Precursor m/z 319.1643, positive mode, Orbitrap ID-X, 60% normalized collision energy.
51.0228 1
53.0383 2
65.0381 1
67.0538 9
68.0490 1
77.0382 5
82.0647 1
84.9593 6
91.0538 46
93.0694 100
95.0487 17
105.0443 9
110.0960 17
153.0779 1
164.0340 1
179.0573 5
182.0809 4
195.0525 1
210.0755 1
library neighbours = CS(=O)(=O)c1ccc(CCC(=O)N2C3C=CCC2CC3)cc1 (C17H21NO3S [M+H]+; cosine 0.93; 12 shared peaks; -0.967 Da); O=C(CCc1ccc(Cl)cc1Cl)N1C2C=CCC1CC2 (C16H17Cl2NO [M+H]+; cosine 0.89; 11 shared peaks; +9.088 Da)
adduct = [M+H]+
candidate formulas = C10H19FN8O3 (+1.9 ppm), C17H22N2O4 (-2.9 ppm), C17H28ClFS (-4.4 ppm); 17 CHNOPSFCl formulas within 5 ppm
formula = C17H22N2O4
precursor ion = C17H23N2O4+
groups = methoxy, urea, benzene ring, pyrrolidine
smiles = C12CC=CC(CC1)N2C(=O)Nc1cc(OC)c(OC)c(OC)c1
